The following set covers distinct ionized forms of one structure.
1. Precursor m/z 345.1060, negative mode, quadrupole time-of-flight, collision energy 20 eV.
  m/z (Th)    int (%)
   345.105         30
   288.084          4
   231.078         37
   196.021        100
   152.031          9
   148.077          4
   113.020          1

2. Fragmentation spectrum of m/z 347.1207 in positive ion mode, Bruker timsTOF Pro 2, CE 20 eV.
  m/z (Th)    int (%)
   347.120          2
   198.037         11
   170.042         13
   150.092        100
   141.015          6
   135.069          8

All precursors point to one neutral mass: 346.1133 from 345.1060 as [M-H]-; 346.1134 from 347.1207 as [M+H]+.
Write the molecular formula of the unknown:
C18H16F2N2O3
Major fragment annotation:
from the [M+H]+ precursor, 198.037 C9H6F2NO2+; 170.042 C8H6F2NO+; 141.015 C7H3F2O+
Top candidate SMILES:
CN(C(=O)CNC(=O)c1cc(F)cc(F)c1)c1ccc2c(c1)CCO2
